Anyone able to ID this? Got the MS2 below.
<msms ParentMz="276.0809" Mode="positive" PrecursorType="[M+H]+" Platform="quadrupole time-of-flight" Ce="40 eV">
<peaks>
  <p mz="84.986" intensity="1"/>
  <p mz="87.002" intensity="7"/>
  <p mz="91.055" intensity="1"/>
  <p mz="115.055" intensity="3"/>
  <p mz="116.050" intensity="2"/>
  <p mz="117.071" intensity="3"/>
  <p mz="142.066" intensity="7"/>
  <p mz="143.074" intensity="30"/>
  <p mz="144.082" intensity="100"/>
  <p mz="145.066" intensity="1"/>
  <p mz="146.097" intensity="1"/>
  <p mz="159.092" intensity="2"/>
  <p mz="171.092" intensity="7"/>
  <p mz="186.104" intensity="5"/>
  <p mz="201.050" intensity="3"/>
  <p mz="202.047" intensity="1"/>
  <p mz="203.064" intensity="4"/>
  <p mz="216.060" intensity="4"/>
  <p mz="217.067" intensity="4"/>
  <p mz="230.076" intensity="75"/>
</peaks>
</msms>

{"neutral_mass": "275.0728", "precursor_ion": "C13H14N3O2S+", "fragments": "230.076 C12H12N3S+, 216.060 C11H10N3S+, 186.104 C11H12N3+", "formula": "C13H13N3O2S", "smiles": "O=C(O)CSc1nc(-c2ccc3c(c2)CCC3)n[nH]1"}
